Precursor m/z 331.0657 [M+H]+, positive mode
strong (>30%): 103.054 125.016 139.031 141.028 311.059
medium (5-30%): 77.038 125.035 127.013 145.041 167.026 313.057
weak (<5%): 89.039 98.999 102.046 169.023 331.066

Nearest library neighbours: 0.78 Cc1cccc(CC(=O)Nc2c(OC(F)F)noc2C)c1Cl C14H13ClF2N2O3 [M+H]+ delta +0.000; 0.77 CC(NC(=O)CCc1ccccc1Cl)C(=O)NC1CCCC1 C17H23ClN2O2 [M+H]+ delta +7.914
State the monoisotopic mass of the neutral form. 330.0583
Write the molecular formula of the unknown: C14H13ClF2N2O3
What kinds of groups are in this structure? amide; benzene ring; aryl chloride
Structure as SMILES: Cc1onc(OC(F)F)c1NC(=O)CCc1ccccc1Cl
Which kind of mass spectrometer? Bruker timsTOF Pro 2
CE: stepped 20/40/60 eV
CCS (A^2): 165.1
